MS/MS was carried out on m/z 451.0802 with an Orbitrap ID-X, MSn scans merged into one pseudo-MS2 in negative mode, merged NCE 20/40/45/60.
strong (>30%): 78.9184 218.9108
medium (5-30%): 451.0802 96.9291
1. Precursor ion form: [M-H]-
2. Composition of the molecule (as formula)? C19H25BrN4O2S
3. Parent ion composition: C19H24BrN4O2S-
4. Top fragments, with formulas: 78.9184 Br-
5. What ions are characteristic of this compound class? 78.9184 = bromide
6. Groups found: tertiary amine, sulfonamide, benzene ring, pyridine, piperazine, aryl bromide
7. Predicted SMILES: N(CC(c1cccnc1)N1CCN(CC)CC1)S(=O)(=O)c1ccc(Br)cc1
